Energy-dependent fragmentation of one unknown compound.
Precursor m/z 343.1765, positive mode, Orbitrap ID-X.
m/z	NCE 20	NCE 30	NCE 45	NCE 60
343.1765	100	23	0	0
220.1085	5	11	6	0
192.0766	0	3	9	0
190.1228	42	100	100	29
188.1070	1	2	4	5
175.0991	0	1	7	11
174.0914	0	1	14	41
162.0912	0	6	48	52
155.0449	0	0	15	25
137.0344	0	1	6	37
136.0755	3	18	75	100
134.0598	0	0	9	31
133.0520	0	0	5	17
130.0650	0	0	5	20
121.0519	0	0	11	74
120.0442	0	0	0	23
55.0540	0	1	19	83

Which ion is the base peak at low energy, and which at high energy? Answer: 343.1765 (C18H23N4O3+) and 136.0755 (C8H10NO+), respectively.
Anyone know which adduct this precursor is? [M+H]+. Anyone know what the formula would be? C18H22N4O3. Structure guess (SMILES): C1(NC(=O)c2ccc(=O)n(C)n2)CCN(c2ccccc2OC)CC1.
